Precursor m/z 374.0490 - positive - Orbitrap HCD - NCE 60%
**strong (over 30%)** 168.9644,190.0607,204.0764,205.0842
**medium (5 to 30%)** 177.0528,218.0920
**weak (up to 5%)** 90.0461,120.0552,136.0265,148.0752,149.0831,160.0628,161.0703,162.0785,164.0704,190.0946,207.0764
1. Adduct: [M+H]+
2. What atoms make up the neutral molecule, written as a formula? C17H16BrN3O2
3. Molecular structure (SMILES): O=c1[nH]n2c(=O)c3c([nH]c2c1Cc1cccc(Br)c1)CCCC3
